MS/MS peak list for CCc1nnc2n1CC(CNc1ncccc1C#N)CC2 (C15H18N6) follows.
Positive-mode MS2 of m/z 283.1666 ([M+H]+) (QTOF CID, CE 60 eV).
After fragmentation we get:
103.0295[100] C6H3N2+; 105.0450[88] C6H5N2+; 132.0560[79] C7H6N3+; 78.0343[46] C5H4N+; 76.0183[21] C5H2N+; 150.1032[18] C8H12N3+; 172.0879[13] C10H10N3+; 148.0878[11] C8H10N3+; 111.0795[11] C5H9N3+; 157.0638[9] C9H7N3+; 149.0952[8] C8H11N3+; 136.0877[8] C7H10N3+; 124.0878[7] C6H10N3+; 110.0714[7] C5H8N3+; 164.1187[6] C9H14N3+; 144.0560[5] C8H6N3+
Collision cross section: 164.6
